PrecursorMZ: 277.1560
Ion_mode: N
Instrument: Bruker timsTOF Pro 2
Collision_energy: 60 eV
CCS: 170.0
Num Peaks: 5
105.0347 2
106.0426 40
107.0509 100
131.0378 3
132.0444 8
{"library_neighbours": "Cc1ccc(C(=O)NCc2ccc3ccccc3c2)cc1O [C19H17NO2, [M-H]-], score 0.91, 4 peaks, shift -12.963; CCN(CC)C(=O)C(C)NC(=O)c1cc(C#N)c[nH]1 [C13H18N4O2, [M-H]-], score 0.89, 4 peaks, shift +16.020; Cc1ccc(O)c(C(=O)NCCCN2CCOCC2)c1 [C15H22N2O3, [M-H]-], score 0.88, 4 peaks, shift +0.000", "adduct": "[M-H]-", "formula": "C15H22N2O3", "fragments": "132.0444 C8H6NO-, 107.0509 C7H7O-, 106.0426 C7H6O-", "rdbe": "6", "smiles": "Cc1cccc(C(=O)NCCCN2CCOCC2)c1O"}
